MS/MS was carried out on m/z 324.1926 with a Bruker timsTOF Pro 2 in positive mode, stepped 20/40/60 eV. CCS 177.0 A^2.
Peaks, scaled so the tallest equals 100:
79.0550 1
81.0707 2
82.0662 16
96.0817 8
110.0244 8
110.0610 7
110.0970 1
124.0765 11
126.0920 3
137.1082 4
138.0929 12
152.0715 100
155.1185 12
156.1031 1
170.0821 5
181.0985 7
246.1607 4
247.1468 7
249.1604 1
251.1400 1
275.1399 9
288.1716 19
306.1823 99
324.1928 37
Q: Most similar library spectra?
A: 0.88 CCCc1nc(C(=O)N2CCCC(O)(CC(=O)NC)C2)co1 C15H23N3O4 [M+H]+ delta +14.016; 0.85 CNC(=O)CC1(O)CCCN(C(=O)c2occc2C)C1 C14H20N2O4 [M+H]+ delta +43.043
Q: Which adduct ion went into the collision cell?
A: [M+H]+
Q: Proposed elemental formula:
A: C16H25N3O4
Q: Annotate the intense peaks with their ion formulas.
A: 306.1823 C16H24N3O3+; 288.1716 C16H22N3O2+; 275.1399 C15H19N2O3+; 155.1185 C8H15N2O+; 152.0715 C8H10NO2+; 138.0929 C8H12NO+; 124.0765 C7H10NO+; 82.0662 C5H8N+
Q: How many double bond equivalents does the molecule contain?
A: 6
Q: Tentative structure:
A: CC(C)c1nc(C(=O)N2CCCC(O)(CC(=O)NC)C2)c(C)o1
